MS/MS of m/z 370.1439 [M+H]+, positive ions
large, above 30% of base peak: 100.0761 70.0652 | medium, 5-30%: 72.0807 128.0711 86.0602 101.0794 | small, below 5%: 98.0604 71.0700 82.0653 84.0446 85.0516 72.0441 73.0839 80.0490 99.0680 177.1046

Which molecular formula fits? C16H23N3O5S
Assign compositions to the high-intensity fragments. 128.0711 C6H10NO2+; 100.0761 C5H10NO+; 86.0602 C4H8NO+; 72.0807 C4H10N+; 70.0652 C4H8N+
Which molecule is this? N-[2-hydroxy-5-(pyrrolidine-1-sulfonyl)phenyl]-4-methylmorpholine-2-carboxamide
Connectivity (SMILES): CN1CCOC(C(=O)Nc2cc(S(=O)(=O)N3CCCC3)ccc2O)C1
Which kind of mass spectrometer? Bruker timsTOF Pro 2
Collision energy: 60 eV
CCS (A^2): 194.8
